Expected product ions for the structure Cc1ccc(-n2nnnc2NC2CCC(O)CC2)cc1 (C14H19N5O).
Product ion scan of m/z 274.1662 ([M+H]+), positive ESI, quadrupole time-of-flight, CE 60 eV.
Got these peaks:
[91.055, 100]
[106.065, 63]
[79.055, 41]
[77.039, 35]
[118.053, 26]
[81.071, 12]
[106.053, 12]
[118.065, 11]
[65.039, 10]
[105.045, 7]
[131.061, 5]
[94.065, 4]
[116.048, 2]
[132.069, 2]
Ion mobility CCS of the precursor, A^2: 169.7
